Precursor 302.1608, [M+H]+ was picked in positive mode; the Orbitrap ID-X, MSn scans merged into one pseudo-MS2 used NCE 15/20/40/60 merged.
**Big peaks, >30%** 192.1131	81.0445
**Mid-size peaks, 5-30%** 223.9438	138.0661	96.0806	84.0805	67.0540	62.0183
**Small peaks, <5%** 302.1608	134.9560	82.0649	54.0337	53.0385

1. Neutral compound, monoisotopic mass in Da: 301.1539
2. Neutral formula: C15H19N5O2
3. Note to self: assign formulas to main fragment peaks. 192.1131 C10H14N3O+, 138.0661 C6H8N3O+, 96.0806 C6H10N+, 84.0805 C5H10N+, 81.0445 C4H5N2+
4. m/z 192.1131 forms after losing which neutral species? C5H6N2O
5. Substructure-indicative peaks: 84.0805 = tetrahydropyridinium (piperidine type)
6. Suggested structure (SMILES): Cc1ccc(OC2CCCN(C(=O)Cn3cccn3)C2)nn1
